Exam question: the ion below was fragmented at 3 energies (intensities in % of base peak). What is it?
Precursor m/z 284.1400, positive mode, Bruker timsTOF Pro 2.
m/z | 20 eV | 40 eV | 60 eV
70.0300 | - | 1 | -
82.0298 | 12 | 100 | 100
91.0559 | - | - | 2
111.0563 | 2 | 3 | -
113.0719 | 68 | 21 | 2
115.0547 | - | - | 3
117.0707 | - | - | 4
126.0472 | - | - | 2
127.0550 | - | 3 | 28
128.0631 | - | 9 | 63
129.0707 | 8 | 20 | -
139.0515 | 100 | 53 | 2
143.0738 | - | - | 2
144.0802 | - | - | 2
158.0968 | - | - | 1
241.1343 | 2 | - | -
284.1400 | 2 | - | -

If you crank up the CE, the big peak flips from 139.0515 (C6H7N2O2+) to 82.0298 (C4H4NO+).
{"adduct": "[M+H]+", "fragments": "139.0515 C6H7N2O2+, 129.0707 C10H9+, 128.0631 C10H8+, 127.0550 C10H7+, 113.0719 C5H9N2O+, 82.0298 C4H4NO+", "formula": "C16H17N3O2", "smiles": "CN(Cc1ccon1)C(=O)NC1C2Cc3ccccc3C21"}
